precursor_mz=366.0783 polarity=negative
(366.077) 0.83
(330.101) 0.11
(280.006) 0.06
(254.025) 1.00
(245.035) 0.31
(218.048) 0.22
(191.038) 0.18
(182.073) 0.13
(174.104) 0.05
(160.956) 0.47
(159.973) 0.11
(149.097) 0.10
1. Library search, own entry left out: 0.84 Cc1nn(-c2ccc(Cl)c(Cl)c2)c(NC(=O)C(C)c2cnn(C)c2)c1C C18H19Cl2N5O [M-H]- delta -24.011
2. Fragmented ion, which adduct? [M-H]-
3. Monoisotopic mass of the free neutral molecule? 367.0854
4. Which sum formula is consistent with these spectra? C17H19Cl2N3O2
5. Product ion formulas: 254.025 C11H10Cl2N3-; 218.048 C11H9ClN3-; 191.038 C10H8ClN2-
6. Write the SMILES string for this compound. Cc1nn(-c2ccc(Cl)c(Cl)c2)c(NC(=O)C2CCOCC2)c1C
7. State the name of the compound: N-[1-(3,4-dichlorophenyl)-3,4-dimethyl-1H-pyrazol-5-yl]oxane-4-carboxamide
8. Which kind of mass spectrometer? Bruker timsTOF Pro 2
9. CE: 40 eV
10. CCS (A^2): 197.6
